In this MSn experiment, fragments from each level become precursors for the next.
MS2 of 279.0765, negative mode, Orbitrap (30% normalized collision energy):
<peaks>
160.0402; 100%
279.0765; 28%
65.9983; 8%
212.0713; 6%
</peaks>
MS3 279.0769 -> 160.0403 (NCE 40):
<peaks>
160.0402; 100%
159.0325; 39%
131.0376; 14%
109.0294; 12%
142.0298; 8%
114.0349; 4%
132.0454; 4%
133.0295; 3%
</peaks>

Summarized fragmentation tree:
C16H11N2O3- -(C7H5NO)-> C9H6NO2-
adduct	[M-H]-
formula	C16H12N2O3
smiles	c1(O)ccc(C=C(C#N)C(=O)Nc2ccccc2)cc1O
